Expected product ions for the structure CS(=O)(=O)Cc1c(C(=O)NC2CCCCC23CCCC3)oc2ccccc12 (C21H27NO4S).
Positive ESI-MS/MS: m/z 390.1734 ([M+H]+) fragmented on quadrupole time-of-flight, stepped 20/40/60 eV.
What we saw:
	mz 174.056 intens 100
	mz 390.174 intens 53
	mz 310.181 intens 28
	mz 254.049 intens 26
	mz 175.051 intens 14
	mz 146.061 intens 12
	mz 81.070 intens 10
	mz 95.086 intens 8
	mz 237.022 intens 6
	mz 131.050 intens 5
	mz 91.055 intens 4
	mz 137.133 intens 4
	mz 119.050 intens 3
	mz 147.045 intens 3
CCS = 195.8
